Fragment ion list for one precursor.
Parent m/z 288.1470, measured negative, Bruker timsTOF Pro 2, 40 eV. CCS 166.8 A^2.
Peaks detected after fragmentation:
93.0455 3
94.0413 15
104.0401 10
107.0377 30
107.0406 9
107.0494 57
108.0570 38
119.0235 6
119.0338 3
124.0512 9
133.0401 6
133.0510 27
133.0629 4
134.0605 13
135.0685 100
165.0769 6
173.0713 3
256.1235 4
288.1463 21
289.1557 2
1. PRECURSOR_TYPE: [M-H]-
2. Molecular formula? C14H19N5O2
3. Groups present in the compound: methoxy, tertiary amine, pyridine, pyrrolidine
4. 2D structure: c1[nH]nnc1C1CN(Cc2cncc(OC)c2)CC1OC
